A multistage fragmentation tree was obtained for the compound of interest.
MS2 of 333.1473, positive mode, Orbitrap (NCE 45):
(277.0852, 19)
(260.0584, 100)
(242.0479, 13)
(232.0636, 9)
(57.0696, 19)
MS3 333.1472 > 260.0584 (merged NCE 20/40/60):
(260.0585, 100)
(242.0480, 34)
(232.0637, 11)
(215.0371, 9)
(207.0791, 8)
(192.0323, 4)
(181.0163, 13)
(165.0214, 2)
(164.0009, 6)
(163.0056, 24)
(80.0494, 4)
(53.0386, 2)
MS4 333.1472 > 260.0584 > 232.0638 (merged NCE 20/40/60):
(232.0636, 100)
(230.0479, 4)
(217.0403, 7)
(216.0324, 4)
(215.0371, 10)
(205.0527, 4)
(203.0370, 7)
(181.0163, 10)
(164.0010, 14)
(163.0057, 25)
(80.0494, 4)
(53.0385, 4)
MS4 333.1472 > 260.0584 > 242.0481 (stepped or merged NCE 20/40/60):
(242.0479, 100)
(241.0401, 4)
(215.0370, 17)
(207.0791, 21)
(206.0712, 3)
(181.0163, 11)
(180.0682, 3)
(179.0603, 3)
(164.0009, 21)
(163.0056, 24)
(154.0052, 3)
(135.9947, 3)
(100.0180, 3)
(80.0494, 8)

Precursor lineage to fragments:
C17H22ClN4O+ -(C4H11N)-> C13H11ClN3O+ -(CO)-> C12H11ClN3+
C17H22ClN4O+ -(C4H11N)-> C13H11ClN3O+ -(H2O)-> C13H9ClN3+
adduct	[M+H]+
formula	C17H21ClN4O
smiles	CC(C)(C)NC(=O)C1CCN(c2cnc3cc(Cl)ccc3n2)C1
